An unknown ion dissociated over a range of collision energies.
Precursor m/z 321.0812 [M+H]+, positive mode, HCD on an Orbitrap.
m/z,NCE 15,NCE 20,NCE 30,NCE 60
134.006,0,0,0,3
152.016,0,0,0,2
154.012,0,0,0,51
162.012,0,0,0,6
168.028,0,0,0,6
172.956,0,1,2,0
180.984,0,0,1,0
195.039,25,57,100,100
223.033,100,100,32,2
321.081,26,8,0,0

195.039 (C9H8FN2S+) becomes the base peak at high energy, while 223.033 (C10H8FN2OS+) holds that role at low energy.
- Major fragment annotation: 223.033 C10H8FN2OS+; 195.039 C9H8FN2S+; 154.012 C7H5FNS+
- What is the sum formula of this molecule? C14H13FN4O2S
- SMILES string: Cc1cc(NC(=O)CN(C)c2nc3c(F)cccc3s2)no1
